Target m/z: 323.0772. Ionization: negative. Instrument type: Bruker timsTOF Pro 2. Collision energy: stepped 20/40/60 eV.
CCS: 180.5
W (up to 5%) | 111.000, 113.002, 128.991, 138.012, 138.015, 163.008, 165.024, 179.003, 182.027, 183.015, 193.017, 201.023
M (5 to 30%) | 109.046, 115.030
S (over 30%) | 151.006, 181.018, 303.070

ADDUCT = [M-H]-
FORMULA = C16H15ClF2N2O
SMILES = O=C(CNc1ccc(Cl)cc1F)NCCc1ccc(F)cc1
